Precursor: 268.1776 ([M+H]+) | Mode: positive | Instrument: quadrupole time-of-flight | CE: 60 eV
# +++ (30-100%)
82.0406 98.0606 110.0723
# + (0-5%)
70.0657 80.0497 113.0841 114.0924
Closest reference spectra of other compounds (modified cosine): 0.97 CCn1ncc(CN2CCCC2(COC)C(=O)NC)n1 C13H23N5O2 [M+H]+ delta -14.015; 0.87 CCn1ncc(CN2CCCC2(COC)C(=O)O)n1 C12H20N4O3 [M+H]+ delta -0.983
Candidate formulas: C12H21N5O2 (+3.0 ppm), C11H26ClN3O2 (-3.9 ppm), C7H22ClN9 (+6.2 ppm), C11H25NO6 (+8.0 ppm), C9H25N5O2S (-9.6 ppm); 7 CHNOPSFCl formulas within 10 ppm
Which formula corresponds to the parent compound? C12H21N5O2
Proposed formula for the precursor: C12H22N5O2+
Peak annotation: 110.0723 C5H8N3+, 98.0606 C5H8NO+, 82.0406 C3H4N3+
Best-matching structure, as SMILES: C1CCC(COC)(C(N)=O)N1Cc1cnn(CC)n1
Which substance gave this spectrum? 1-[(2-ethyl-2H-1,2,3-triazol-4-yl)methyl]-2-(methoxymethyl)pyrrolidine-2-carboxamide
